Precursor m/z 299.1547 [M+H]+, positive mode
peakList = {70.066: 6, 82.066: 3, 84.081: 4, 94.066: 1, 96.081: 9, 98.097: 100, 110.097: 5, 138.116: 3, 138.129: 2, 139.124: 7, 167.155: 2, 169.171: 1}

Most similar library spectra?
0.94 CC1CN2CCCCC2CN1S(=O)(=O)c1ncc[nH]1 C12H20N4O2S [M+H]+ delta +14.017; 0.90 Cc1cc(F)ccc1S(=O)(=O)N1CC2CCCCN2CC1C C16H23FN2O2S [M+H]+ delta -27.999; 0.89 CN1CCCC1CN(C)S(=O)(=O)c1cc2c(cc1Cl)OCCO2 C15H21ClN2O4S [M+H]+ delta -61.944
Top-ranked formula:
C13H22N4O2S
Formula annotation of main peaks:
139.124 C8H15N2+, 110.097 C7H12N+, 98.097 C6H12N+, 96.081 C6H10N+, 84.081 C5H10N+, 82.066 C5H8N+, 70.066 C4H8N+
Are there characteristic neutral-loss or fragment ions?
84.081 = tetrahydropyridinium (piperidine type)
Inferred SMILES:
CCC1CN2CCCCC2CN1S(=O)(=O)c1ncc[nH]1
Proper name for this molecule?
2-({3-ethyl-octahydro-1H-pyrido[1,2-a]pyrazin-2-yl}sulfonyl)-1H-imidazole
Instrument:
Bruker timsTOF Pro 2
CE:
60 eV
Collision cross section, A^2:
161.8
